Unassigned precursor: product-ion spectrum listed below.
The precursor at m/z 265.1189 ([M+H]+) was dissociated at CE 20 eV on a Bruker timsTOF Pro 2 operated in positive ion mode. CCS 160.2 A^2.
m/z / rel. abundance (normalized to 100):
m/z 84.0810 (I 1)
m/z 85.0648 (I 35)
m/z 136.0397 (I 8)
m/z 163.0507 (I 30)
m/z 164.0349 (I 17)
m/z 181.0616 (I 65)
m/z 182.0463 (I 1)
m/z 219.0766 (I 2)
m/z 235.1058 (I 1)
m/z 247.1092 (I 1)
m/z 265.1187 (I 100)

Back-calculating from [M+H]+, 265.1189 - 1.0073 yields a neutral mass of 264.1116 Da.
My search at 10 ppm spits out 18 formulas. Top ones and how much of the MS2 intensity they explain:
C13H16N2O4 +2.3 ppm, 99%
C11H18F2N2OS +3.2 ppm, 76%
C7H17N6O3P +6.2 ppm, 93%
The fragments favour C13H16N2O4 (+2.3 ppm; RDBE 7).
Main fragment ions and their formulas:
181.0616 C8H9N2O3+, loss of C5H8O
164.0349 C8H6NO3+, loss of C5H11NO
163.0507 C8H7N2O2+, loss of C5H10O2
136.0397 C7H6NO2+, loss of C6H11NO2
85.0648 C5H9O+, loss of C8H8N2O3
Annotated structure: 2-methyl-6-[(3-methyloxolan-3-yl)carbamoyl]pyridine-3-carboxylic acid (C13H16N2O4), Cc1nc(C(=O)NC2(C)CCOC2)ccc1C(=O)O
